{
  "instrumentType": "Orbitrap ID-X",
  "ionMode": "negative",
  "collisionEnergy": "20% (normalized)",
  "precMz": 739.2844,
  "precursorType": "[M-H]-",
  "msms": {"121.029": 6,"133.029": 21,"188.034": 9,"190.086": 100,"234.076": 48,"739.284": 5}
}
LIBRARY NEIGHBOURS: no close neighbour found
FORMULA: C37H48N4O8S2
PRECURSOR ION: C37H47N4O8S2-
GROUPS: carboxylic acid; amide; phenol; aniline nitrogen; sulfonamide; thioether; benzene ring
NAME: Odevixibat
SMILES: c1c(SC)c(OCC(=O)NC(C(=O)NC(CC)C(=O)O)c2ccc(O)cc2)cc2c1N(c1ccccc1)CC(CCCC)(CCCC)NS2(=O)=O
